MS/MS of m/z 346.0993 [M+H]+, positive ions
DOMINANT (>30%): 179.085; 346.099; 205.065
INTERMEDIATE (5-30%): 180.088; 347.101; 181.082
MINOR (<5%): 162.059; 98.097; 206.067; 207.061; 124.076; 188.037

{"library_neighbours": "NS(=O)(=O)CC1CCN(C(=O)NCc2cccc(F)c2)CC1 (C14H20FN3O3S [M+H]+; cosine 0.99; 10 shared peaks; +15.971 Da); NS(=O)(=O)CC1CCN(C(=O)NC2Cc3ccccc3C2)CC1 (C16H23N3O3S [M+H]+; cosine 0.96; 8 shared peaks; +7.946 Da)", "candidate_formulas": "C10H21FN3O5PS (-1.0 ppm), C14H20ClN3O3S (+1.8 ppm), C12H22ClFNO5P (+3.5 ppm), C18H11F4N3 (+9.0 ppm); 90 CHNOPSFCl formulas within 10 ppm", "formula": "C14H20ClN3O3S", "fragments": "205.065 C7H13N2O3S+; 162.059 C6H12NO2S+; 98.097 C6H12N+", "smiles": "NS(=O)(=O)CC1CCN(C(=O)NCc2cccc(Cl)c2)CC1", "instrument": "Bruker timsTOF Pro 2", "collision_energy": "20 eV", "ccs": "175.5"}
